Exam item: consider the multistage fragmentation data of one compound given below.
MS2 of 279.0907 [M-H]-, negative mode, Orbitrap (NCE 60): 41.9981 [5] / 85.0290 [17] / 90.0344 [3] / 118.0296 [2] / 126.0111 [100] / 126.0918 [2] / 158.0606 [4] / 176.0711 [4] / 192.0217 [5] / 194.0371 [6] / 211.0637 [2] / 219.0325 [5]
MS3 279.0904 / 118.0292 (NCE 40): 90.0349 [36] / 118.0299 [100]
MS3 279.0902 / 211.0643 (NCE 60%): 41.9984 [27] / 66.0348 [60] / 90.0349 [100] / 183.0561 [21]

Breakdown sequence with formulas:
C14H16ClN2O2-, minus C7H12ClNO gives C7H4NO-
C14H16ClN2O2-, minus C4H4O gives C10H12ClN2O-
Proposed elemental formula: C14H17ClN2O2
Structure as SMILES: O=C(Nc1cc(Cl)ccc1C(=O)NC(C)C)C1CC1
Record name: 4-chloro-2-cyclopropaneamido-N-(propan-2-yl)benzamide
